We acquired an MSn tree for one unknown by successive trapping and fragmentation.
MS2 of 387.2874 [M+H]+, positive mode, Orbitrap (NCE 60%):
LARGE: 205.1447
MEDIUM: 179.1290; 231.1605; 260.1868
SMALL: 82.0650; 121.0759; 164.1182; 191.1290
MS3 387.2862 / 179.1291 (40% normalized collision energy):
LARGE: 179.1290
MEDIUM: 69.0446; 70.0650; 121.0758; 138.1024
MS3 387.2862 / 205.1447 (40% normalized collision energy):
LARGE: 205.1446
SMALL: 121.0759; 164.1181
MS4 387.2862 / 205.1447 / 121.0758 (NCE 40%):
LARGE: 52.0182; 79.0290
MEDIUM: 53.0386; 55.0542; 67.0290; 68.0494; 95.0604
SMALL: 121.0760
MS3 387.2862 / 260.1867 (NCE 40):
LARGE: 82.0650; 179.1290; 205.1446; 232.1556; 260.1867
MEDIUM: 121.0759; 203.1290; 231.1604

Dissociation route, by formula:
C21H35N6O+, minus C12H20N2O gives C9H15N4+
C21H35N6O+, minus C10H18N2O gives C11H17N4+, minus C4H8N2 gives C7H9N2+
C21H35N6O+, minus C7H13NO gives C14H22N5+
Formula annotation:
C21H34N6O
Assigned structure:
Cc1nc(N2CCCC2)cc(N2CCN(CC(=O)N3CCCCCC3)CC2)n1
